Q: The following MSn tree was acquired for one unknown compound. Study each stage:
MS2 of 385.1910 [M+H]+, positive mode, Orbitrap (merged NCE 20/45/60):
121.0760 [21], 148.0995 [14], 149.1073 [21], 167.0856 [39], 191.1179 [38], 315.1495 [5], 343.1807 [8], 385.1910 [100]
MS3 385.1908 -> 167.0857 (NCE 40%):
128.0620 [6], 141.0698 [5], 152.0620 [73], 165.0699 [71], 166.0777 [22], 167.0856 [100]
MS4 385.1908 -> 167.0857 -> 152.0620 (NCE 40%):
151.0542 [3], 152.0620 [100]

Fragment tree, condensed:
C25H25N2O2+ -(C12H14N2O2)-> C13H11+ -(CH3)-> C12H8+
{"formula": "C25H24N2O2", "smiles": "CC(=O)N1CCCc2cc(NC(=O)Cc3ccc(-c4ccccc4)cc3)ccc21"}
